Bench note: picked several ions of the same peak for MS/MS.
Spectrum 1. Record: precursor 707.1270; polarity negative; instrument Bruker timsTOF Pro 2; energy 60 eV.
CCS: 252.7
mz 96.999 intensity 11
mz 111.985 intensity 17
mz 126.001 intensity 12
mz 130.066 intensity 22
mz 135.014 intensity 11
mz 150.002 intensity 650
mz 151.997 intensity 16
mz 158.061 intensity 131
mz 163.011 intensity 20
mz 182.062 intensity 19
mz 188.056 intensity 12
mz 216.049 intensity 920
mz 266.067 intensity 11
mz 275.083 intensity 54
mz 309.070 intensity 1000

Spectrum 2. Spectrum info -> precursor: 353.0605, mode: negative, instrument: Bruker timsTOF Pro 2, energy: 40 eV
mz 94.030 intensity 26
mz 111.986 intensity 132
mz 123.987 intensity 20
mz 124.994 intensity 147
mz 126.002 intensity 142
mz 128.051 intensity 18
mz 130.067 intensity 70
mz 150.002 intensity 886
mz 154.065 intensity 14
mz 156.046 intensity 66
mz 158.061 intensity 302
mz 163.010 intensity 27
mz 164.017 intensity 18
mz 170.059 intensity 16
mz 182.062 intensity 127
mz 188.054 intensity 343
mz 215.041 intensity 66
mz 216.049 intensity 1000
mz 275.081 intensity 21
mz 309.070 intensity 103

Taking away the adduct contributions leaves 354.0671 from 707.1270 as [2M-H]-; 354.0678 from 353.0605 as [M-H]-.
formula: C18H14N2O4S
fragments: from the [2M-H]- precursor, 309.070 C17H13N2O2S-, 158.061 C10H8NO-, 150.002 C7H4NOS-
smiles: c1coc(-c2ncc(C(=O)N3Cc4ccccc4CC3C(=O)O)s2)c1
